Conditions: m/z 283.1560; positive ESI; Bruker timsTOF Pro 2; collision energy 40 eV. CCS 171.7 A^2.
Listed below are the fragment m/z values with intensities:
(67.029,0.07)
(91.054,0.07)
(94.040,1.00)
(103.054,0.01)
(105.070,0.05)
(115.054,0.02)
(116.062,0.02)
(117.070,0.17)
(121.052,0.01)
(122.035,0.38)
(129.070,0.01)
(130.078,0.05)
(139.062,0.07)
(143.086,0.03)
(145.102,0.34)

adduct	[M+H]+
neutral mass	282.1481
precursor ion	C16H19N4O+
formula	C16H18N4O
smiles	CC1(NC(=O)c2nccnc2N)CCc2ccccc2C1
name	3-amino-N-(2-methyl-1,2,3,4-tetrahydronaphthalen-2-yl)pyrazine-2-carboxamide
